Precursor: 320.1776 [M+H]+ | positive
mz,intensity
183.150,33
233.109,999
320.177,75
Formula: C17H22FN3O2
Groups: amide, tertiary amine, benzene ring, piperidine, aryl fluoride
Name: N-ethyl-2-{1-[(5-fluoro-1,3-benzoxazol-2-yl)methyl]piperidin-2-yl}acetamide
Smiles: CCNC(=O)CC1CCCCN1Cc1nc2cc(F)ccc2o1
Instrument: Bruker timsTOF Pro 2
Collision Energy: 20 eV
Ccs: 177.4
